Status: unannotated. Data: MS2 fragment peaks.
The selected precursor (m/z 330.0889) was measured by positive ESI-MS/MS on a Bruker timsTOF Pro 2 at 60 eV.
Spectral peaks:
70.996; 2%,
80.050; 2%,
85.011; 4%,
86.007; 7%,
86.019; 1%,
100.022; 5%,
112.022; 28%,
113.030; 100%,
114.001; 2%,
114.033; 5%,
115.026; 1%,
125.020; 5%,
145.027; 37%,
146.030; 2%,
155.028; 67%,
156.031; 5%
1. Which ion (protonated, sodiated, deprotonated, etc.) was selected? [M+H]+
2. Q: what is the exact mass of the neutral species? 329.0810
3. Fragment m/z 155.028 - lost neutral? C8H8F3N
4. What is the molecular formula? C14H14F3N3OS
5. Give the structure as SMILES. Cc1ncsc1CNC(=O)N(C)Cc1cc(F)c(F)c(F)c1
